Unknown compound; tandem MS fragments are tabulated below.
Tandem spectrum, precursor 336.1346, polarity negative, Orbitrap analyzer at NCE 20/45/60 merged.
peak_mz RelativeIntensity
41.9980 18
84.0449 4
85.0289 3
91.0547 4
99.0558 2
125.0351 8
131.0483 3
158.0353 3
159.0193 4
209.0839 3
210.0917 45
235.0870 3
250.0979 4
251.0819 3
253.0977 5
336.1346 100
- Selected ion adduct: [M-H]-
- Neutral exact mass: 337.1426
- Determine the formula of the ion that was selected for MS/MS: C19H18N3O3-
- Identify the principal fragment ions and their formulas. 210.0917 C14H12NO-, 125.0351 C5H5N2O2-, 41.9980 CNO-
- Label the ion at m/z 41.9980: CNO-
- Determine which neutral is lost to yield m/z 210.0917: C5H6N2O2
- Which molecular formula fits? C19H19N3O3
- Give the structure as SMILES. Cc1ccccc1C(=O)Nc1ccc(C(=O)NNC(=O)C2CC2)cc1
